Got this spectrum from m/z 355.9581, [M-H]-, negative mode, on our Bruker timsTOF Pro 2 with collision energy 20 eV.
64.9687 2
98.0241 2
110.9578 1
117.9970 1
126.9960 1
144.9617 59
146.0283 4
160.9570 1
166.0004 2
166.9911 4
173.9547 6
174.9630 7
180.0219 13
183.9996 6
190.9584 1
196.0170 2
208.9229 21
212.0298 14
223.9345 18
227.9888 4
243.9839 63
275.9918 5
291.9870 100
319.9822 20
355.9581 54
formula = C11H13Cl2NO4S2
fragments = 291.9870 C10H11ClNO3S2-; 243.9839 C9H7ClNO3S-; 144.9617 C6H3Cl2-
smiles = CSCCC(NS(=O)(=O)c1c(Cl)cccc1Cl)C(=O)O
